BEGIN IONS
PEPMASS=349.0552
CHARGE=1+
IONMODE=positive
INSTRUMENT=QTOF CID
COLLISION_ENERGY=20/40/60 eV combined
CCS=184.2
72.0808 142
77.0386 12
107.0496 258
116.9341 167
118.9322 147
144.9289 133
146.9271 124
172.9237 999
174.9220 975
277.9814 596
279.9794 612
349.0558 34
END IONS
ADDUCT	[M+H]+
FORMULA	C16H17BrN2O2
SMILES	O=C(Nc1ccc(CN2CCCC2)cc1)c1coc(Br)c1
